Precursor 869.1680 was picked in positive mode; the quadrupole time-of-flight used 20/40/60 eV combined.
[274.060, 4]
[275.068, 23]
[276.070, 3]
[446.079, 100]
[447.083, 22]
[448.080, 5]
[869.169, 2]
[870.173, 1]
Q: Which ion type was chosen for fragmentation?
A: [2M+Na]+
Q: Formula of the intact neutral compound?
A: C21H17N3O5S
